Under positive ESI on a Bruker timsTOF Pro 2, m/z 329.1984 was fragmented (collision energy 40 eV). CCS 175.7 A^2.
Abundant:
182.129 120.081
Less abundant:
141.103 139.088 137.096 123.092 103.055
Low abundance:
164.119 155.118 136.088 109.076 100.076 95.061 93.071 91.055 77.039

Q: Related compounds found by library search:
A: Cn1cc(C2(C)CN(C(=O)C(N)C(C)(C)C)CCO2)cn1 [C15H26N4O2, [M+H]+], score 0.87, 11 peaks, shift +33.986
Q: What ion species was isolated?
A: [M+H]+
Q: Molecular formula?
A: C18H24N4O2
Q: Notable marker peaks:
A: 120.081 = phenylalanine immonium; 100.076 = methylene-morpholinium
Q: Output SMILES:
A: Cn1cc(C2(C)CN(C(=O)C(N)Cc3ccccc3)CCO2)cn1
